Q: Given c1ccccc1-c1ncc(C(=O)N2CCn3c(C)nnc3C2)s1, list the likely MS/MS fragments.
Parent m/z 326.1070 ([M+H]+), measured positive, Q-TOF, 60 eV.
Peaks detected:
116.050	11
133.011	10
160.022	100	C9H6NS+
